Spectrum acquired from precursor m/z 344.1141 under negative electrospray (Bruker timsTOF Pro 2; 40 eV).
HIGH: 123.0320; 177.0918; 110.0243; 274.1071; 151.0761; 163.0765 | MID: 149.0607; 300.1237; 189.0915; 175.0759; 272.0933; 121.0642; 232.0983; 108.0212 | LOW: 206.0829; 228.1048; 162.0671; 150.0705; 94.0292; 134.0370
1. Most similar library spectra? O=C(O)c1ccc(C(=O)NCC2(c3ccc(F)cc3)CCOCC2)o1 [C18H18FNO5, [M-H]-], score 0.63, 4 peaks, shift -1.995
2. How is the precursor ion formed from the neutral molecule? [M-H]-
3. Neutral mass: 345.1212
4. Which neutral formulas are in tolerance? C18H19NO6 (+0.4 ppm), C10H21ClFN5O5 (-0.4 ppm), C14H18F3N5S (-6.2 ppm), C10H22Cl2FN7O (-9.6 ppm); 67 CHNOPSFCl formulas within 10 ppm
5. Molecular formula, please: C18H19NO6
6. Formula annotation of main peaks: 300.1237 C17H18NO4-, 274.1071 C15H16NO4-, 189.0915 C12H13O2-, 177.0918 C11H13O2-, 163.0765 C10H11O2-, 151.0761 C9H11O2-, 149.0607 C9H9O2-, 110.0243 C5H4NO2-
7. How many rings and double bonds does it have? 10
8. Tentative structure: CC(C)(CNC(=O)c1ccc(C(=O)O)o1)c1ccc2c(c1)OCCO2
9. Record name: 5-{[2-(2,3-dihydro-1,4-benzodioxin-6-yl)-2-methylpropyl]carbamoyl}furan-2-carboxylic acid
